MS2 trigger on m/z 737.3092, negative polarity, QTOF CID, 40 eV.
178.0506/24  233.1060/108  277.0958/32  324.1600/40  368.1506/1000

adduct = [2M-H]-
formula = C21H23NO5
precursor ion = C42H45N2O10-
fragments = 368.1506 C21H22NO5-; 324.1600 C20H22NO3-
smiles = COc1cc(C(=O)N2CCC(C)(C(=O)O)C2)ccc1OCc1ccccc1
name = 1-[4-(benzyloxy)-3-methoxybenzoyl]-3-methylpyrrolidine-3-carboxylic acid
